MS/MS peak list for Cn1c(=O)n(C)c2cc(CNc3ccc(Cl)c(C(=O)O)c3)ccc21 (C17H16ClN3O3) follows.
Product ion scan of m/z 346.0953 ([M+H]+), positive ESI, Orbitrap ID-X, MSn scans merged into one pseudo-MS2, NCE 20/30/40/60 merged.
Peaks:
[79.0541=0.03 (C6H7+),94.0650=0.06 (C6H8N+),98.9996=0.03,104.0494=0.03 (C7H6N+),105.0572=0.05 (C7H7N+),106.0650=0.03 (C7H8N+),119.0602=0.09 (C7H7N2+),121.0759=0.06 (C7H9N2+),131.0603=0.34 (C8H7N2+),132.0681=0.21 (C8H8N2+),138.0103=0.04 (C7H5ClN+),146.0838=0.02 (C9H10N2+),147.0551=0.03 (C8H7N2O+),148.0629=0.08,160.0630=0.09,161.0708=0.17 (C9H9N2O+),163.0865=0.36 (C9H11N2O+),175.0866=1.00 (C10H11N2O+),184.0160=0.19 (C8H7ClNO2+),346.0946=0.10 (C17H17ClN3O3+)]
